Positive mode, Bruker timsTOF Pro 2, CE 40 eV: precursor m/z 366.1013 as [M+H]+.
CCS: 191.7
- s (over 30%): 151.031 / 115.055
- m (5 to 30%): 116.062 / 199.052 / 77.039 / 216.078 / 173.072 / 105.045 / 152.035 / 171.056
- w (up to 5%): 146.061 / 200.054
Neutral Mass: 365.0931
Precursor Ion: C20H17ClN3O2+
Fragments: 173.072 C10H9N2O+, 171.056 C10H7N2O+, 151.031 C9H8Cl+, 116.062 C9H8+, 115.055 C9H7+, 77.039 C6H5+
Diagnostic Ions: 77.039 = phenyl
Formula: C20H16ClN3O2
Rdbe: 14
Groups: amide; benzene ring; aryl chloride
Name: N-(4-chloro-2,3-dihydro-1H-inden-1-yl)-6-oxo-1-phenyl-1,6-dihydropyridazine-3-carboxamide
Smiles: O=C(NC1CCc2c(Cl)cccc21)c1ccc(=O)n(-c2ccccc2)n1
